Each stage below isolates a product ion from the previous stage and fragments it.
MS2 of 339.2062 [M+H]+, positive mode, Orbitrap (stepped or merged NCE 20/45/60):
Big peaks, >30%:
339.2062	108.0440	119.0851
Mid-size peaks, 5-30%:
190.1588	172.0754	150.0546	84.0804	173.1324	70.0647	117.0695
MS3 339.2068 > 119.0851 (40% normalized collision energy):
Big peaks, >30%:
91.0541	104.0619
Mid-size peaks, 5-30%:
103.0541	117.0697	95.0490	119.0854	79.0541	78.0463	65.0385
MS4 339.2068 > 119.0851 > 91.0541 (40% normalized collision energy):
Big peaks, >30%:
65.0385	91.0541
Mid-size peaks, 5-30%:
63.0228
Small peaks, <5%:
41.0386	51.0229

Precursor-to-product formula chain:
C21H27N2O2+ -(C12H16N2O2)-> C9H11+ -(C2H4)-> C7H7+
Question: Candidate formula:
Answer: C21H26N2O2
Question: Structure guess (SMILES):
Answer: CCc1ccc(C2CCCN(C(=O)CCc3ccc(=O)[nH]c3)C2)cc1
